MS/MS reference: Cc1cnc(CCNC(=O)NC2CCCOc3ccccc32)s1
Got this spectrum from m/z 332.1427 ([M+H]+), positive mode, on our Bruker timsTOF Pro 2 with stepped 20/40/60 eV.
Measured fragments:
73.011   8, 91.054   36 = C7H7+, 107.049   17 = C7H7O+, 114.037   22 = C5H8NS+, 119.086   11 = C9H11+, 126.038   25 = C6H8NS+, 129.070   3 = C10H9+, 132.057   9, 143.064   35 = C6H11N2S+, 145.062   3, 147.081   100 = C10H11O+, 164.107   3 = C10H14NO+, 169.043   52 = C7H9N2OS+, 186.070   17 = C7H12N3OS+, 332.144   5 = C17H22N3O2S+
CCS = 179.9
